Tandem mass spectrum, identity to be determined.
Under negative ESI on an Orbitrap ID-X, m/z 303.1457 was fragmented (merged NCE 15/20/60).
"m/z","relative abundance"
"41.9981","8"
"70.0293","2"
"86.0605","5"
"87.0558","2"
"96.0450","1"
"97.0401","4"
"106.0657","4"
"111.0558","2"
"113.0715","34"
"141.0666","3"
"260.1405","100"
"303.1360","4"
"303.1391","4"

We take [M-H]-, so the intact neutral weighs 303.1457 + 1.0073 = 304.1530 Da.
5 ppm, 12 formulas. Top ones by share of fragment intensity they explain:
C10H21ClN8O +1.0 ppm, 37%
C9H21N8O2P +1.5 ppm, 39%
C15H20N4O3 -1.9 ppm, 100%
C7H22ClFN8O2 -2.8 ppm, 66%
C10H23F3N4OS -4.9 ppm, 92%
Anyone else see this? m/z 141.0666 fits C6H9N2O2- from C15H20N4O3 but nothing from C10H23F3N4OS.
Fragment-based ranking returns C15H20N4O3; error = -1.9 ppm, RDBE = 8.
Consistent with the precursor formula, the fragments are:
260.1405 C14H18N3O2-, loss of isocyanic acid (CHNO)
113.0715 C5H9N2O-, loss of C10H10N2O2
106.0657 C7H8N-, loss of C8H11N3O3
86.0605 C4H8NO-, loss of C11H11N3O2
41.9981 CNO-, loss of C14H19N3O2; cyanate
Bond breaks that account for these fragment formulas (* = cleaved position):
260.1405 *NC(C)C(=O)NC1CCN(c2ccc(C)cc2)C1=O
106.0657 *N(*)c1ccc(C)cc1
86.0605 *C1CCN(*)C1=O
Structure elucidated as Cc1ccc(N2CCC(NC(=O)C(C)NC(N)=O)C2=O)cc1; its formula is C15H20N4O3.
